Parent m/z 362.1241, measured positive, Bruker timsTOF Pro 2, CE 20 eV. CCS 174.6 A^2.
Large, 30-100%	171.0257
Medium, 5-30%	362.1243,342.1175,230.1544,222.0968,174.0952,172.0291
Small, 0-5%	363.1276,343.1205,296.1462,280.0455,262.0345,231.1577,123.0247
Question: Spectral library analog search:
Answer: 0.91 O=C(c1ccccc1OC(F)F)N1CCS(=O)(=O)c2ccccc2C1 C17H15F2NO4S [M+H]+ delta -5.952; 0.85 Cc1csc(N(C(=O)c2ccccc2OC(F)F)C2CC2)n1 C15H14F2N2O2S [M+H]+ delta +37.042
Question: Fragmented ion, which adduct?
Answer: [M+H]+
Question: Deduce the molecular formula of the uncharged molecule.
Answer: C16H21F2NO4S
Question: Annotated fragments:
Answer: 342.1175 C16H21FNO4S+, 296.1462 C16H20F2NO2+, 280.0455 C10H12F2NO4S+, 230.1544 C15H20NO+, 174.0952 C8H16NOS+, 171.0257 C8H5F2O2+
Question: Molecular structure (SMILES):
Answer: CCC1(CC)CN(C(=O)c2ccccc2OC(F)F)CCS1(=O)=O
Question: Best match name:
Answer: 4-[2-(difluoromethoxy)benzoyl]-2,2-diethyl-1lambda6-thiomorpholine-1,1-dione
